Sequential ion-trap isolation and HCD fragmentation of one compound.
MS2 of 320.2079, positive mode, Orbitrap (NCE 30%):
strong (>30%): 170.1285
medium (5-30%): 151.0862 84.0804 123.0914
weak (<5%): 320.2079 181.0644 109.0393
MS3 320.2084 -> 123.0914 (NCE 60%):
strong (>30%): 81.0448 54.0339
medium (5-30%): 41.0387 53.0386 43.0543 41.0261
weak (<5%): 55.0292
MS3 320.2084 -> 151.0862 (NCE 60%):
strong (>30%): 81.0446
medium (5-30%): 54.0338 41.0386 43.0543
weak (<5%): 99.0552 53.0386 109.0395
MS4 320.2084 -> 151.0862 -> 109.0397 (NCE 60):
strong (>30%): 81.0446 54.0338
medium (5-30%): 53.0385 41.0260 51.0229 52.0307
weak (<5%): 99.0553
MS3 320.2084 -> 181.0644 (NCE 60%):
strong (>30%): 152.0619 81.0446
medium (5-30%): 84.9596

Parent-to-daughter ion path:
C16H26N5O2+ -(C9H15N3O2)-> C7H11N2+
C16H26N5O2+ -(C8H15N3O)-> C8H11N2O+ -(C3H6)-> C5H5N2O+
What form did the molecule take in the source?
[M+H]+
What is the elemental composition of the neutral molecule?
C16H25N5O2
Proposed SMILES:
CC(C)n1ccc(CC(=O)N2CCCC(N3CCNC3=O)C2)n1
